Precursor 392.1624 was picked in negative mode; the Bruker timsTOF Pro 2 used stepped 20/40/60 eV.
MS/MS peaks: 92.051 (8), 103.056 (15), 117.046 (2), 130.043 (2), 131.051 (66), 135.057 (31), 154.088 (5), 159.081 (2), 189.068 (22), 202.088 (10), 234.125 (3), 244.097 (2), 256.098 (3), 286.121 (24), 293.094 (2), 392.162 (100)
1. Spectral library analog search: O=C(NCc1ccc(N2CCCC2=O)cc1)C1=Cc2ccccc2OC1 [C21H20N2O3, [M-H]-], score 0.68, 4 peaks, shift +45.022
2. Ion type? [M-H]-
3. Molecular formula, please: C22H23N3O4
4. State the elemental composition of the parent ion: C22H22N3O4-
5. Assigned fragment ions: 286.121 C15H16N3O3-; 135.057 C7H7N2O-; 131.051 C9H7O-
6. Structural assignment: CCN(CCC(=O)Nc1ccc(C(N)=O)cc1)C(=O)C1=Cc2ccccc2OC1
